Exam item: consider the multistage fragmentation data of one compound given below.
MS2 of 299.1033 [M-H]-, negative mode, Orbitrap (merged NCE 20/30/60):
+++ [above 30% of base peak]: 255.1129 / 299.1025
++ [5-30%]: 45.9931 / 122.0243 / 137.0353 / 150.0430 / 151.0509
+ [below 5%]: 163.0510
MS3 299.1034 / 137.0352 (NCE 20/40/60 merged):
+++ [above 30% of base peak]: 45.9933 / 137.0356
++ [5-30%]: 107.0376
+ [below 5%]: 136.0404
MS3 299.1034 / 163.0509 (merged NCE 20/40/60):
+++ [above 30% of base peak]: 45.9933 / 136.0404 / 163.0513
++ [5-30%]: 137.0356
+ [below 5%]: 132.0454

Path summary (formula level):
C16H15N2O4-, minus C10H10O2 gives C6H5N2O2-
C16H15N2O4-, minus C8H8O2 gives C8H7N2O2-
Q: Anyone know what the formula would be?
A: C16H16N2O4
Q: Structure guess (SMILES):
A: O=C(O)c1cc([N+](=O)[O-])ccc1NCCCc1ccccc1
Q: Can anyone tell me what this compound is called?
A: NPPB
